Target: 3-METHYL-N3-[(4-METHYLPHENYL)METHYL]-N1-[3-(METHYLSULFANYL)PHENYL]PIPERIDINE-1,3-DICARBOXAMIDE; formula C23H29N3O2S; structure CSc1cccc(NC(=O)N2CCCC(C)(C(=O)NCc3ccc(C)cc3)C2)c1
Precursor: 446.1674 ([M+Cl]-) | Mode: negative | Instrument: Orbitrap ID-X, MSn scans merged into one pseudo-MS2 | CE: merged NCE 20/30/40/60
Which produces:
41.9984 120 CNO-
55.0189 36 C3H3O-
91.0554 43 C7H7-
112.0770 36 C6H10NO-
118.0663 66 C8H8N-
176.1080 999 C11H14NO-
245.1652 678 C15H21N2O-
410.1898 314 C23H28N3O2S-
